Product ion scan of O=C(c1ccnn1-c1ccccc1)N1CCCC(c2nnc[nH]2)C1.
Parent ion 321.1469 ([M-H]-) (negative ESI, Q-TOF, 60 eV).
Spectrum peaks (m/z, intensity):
81.0335: 12
82.0412: 9
94.0412: 12
116.0511: 100
120.0553: 4
122.0725: 3
151.0986: 4
CCS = 176.2
